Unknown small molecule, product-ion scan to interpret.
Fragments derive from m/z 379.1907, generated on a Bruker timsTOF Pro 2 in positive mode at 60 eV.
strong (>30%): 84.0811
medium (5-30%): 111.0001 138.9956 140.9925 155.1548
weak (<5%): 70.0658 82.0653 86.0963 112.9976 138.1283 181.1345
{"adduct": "[M+H]+", "formula": "C19H27ClN4O2", "smiles": "C(=O)(NCCNC(=O)N1CCC(CN2CCCC2)C1)c1ccc(Cl)cc1", "name": "4-chloro-N-[2-({3-[(pyrrolidin-1-yl)methyl]pyrrolidine-1-carbonyl}amino)ethyl]benzamide"}
